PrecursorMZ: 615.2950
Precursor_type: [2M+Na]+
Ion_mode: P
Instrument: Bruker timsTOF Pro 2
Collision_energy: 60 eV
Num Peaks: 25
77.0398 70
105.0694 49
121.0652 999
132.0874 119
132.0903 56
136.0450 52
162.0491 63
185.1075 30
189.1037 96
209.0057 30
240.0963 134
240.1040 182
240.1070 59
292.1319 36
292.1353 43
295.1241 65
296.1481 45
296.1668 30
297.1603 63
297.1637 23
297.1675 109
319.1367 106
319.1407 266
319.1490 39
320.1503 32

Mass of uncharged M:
296.1525
Provide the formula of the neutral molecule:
C18H20N2O2
Give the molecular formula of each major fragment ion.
240.1040 C15H14NO2+, 189.1037 C11H13N2O+, 121.0652 C8H9O+, 105.0694 C8H9+, 77.0398 C6H5+
Double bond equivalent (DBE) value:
10
Which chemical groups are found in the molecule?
amide; methoxy; aniline nitrogen; benzene ring
Assigned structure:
N(CC=C)C(=O)c1ccc(NCc2ccc(OC)cc2)cc1
